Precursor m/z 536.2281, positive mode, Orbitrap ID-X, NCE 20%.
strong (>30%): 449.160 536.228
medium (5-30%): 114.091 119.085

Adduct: [M+H]+
Formula: C29H28F3N5O2
Elemental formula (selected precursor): C29H29F3N5O2+
Elucidated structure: Cc1ccc(C(=O)Nc2cccc(C(F)(F)F)c2)cc1-c1ccc2nc(NCCN3CCOCC3)ncc2c1
So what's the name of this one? AMG-47a
